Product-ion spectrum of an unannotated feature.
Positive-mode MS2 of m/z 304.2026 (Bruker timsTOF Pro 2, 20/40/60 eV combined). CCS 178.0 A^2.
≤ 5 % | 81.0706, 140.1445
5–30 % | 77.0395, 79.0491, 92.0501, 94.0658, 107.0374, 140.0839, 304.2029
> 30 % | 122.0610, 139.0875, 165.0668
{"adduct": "[M+H]+", "formula": "C17H25N3O2", "smiles": "COc1cccc(CNC(=O)NC2CC2C2CCCCC2)n1", "name": "3-[(1R,2S)-2-cyclohexylcyclopropyl]-1-[(6-methoxypyridin-2-yl)methyl]urea"}
